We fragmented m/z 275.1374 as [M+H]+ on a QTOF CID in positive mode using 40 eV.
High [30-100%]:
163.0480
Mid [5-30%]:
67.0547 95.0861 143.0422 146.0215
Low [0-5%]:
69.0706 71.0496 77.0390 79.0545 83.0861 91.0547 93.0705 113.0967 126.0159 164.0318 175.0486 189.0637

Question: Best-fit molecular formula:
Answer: C13H17F3N2O
Question: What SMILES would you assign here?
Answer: CC(Nc1ccc(C(F)(F)F)cn1)C1CCOCC1
